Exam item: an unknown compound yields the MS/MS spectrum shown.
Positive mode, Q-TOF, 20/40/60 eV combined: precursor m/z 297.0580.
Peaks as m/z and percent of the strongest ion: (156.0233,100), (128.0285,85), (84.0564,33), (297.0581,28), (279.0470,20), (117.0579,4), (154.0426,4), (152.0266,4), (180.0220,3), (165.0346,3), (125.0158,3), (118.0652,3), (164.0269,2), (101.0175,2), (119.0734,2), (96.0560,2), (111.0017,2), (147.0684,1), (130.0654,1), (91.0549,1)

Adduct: [M+H]+
Neutral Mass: 296.0499
Precursor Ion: C12H14ClN4OS+
Fragments: 279.0470 C12H12ClN4S+, 156.0233 C5H6N3OS+, 128.0285 C4H6N3S+, 117.0579 C8H7N+, 84.0564 C3H6N3+
Neutral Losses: H2O (water) to 279.0470
Diagnostic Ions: 125.0158 = chlorobenzyl
Formula: C12H13ClN4OS
Rdbe: 8
Groups: amide; thioether; benzene ring; aryl chloride
Smiles: N(C(=O)CSc1ncnn1C)c1cc(Cl)ccc1C
